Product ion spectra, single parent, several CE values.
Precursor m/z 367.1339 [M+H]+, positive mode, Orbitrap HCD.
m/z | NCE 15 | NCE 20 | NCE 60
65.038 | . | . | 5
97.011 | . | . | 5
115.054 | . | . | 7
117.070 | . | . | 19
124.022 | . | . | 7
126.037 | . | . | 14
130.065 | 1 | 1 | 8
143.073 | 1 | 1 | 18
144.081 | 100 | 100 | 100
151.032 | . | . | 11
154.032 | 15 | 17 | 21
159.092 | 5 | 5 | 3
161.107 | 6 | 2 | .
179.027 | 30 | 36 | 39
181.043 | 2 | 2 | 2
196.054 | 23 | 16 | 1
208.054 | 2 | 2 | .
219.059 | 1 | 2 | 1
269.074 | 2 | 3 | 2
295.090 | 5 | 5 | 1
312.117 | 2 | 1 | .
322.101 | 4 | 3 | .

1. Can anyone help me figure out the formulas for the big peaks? 154.032 C7H8NOS+, 144.081 C10H10N+, 143.073 C10H9N+, 126.037 C6H8NS+
2. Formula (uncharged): C18H18N6OS
3. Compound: N-[2-(1H-indol-3-yl)ethyl]-4,5-dimethyl-2-(1H-tetrazol-1-yl)thiophene-3-carboxamide
4. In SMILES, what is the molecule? O=C(NCCc1c[nH]c2ccccc12)c1c(-n2cnnn2)sc(C)c1C
